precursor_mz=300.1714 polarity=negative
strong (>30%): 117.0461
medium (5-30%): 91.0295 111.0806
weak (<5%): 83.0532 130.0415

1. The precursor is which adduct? [M-H]-
2. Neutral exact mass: 301.1790
3. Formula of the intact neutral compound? C17H23N3O2
4. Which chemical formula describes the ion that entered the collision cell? C17H22N3O2-
5. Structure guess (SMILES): O=C(NCCOC1CCCCCC1)c1ccc2nccn2c1
6. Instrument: Bruker timsTOF Pro 2
7. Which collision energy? 60 eV
8. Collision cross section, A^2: 179.5
